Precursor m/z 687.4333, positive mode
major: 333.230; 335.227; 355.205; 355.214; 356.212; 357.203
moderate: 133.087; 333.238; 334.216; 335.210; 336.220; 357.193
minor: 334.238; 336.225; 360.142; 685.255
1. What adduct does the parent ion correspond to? [2M+Na]+
2. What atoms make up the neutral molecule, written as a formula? C18H28N4O2
3. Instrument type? Bruker timsTOF Pro 2
4. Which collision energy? 20 eV
5. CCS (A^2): 266.7
